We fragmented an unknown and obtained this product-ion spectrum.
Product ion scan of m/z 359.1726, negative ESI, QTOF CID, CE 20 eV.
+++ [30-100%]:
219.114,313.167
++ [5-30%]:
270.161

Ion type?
[M+HCOO]-
So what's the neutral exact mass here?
314.1743
Molecular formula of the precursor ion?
C18H23N4O4-
What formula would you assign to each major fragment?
313.167 C17H21N4O2-, 219.114 C12H15N2O2-
Give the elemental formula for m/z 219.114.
C12H15N2O2-
What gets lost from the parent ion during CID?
CH2O2 (formic acid from the adduct) to 313.167
Composition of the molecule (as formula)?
C17H22N4O2
From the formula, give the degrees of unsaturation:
9
Present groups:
phenol; urea; benzene ring; piperidine; pyrazole
Give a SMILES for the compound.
c1[nH]nc(C)c1CNC(=O)N1CCC(c2ccc(O)cc2)CC1
